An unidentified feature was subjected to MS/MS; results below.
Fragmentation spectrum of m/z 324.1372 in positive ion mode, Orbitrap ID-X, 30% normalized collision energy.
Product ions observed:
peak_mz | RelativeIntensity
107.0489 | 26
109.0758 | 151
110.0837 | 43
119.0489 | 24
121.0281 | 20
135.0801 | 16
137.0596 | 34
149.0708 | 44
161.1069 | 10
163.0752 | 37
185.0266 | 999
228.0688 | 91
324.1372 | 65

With [M+H]+ as the ion type, we get M = 324.1372 - 1.0073 = 323.1299.
Accurate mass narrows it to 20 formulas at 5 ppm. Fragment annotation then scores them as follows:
C13H23F2N3S2 -0.7 ppm, 86%
C15H21N3O3S -1.4 ppm, 100%
C9H22N7O2PS +1.8 ppm, 27%
C13H15F2N7O -2.1 ppm, 94%
C12H22FN3O4S -4.9 ppm, 91%
Assigned: C15H21N3O3S; ppm error -1.4; rings + double bonds 7.
Assign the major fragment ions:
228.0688 C10H14NO3S+, loss of C5H8N2
185.0266 C8H9O3S+, loss of C7H13N3
110.0837 C6H10N2+, loss of C9H12NO3S
109.0758 C6H9N2+, loss of C9H13NO3S
Proposed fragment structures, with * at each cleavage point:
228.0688 *CN(C)S(=O)(=O)c1ccc(OCC)cc1
185.0266 *S(=O)(=O)c1ccc(OCC)cc1
110.0837 *Cc1cnn(C)c1C
109.0758 *Cc1cnn(C)c1C
The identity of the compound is CCOc1ccc(S(=O)(=O)N(C)Cc2cnn(C)c2C)cc1, formula C15H21N3O3S.
